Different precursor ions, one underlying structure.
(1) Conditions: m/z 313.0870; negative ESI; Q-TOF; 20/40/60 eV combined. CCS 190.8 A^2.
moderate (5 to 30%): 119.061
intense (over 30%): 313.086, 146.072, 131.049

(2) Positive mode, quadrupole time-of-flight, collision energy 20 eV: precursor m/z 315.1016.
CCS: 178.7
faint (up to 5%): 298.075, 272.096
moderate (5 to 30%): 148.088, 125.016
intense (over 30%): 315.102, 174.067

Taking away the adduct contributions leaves 314.0943 from 313.0870 as [M-H]-, 314.0943 from 315.1016 as [M+H]+.
{"formula": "C16H15ClN4O", "fragments": "from the [M+H]+ precursor, 298.075 C16H13ClN3O+, 174.067 C9H8N3O+, 125.016 C7H6Cl+", "smiles": "Cn1cc(-c2c[nH]cc2C(=O)NCc2ccc(Cl)cc2)cn1"}
